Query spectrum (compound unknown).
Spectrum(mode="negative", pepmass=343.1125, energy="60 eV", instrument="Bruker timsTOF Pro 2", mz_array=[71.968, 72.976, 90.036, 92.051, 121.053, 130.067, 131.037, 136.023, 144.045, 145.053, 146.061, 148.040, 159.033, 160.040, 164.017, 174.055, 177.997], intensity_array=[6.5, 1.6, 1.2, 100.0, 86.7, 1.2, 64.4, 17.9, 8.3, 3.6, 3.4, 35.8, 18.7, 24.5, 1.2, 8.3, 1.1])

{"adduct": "[M-H]-", "formula": "C18H20N2O3S", "smiles": "COc1ccc(C)cc1NC(=O)CSCC(=O)Nc1ccccc1"}
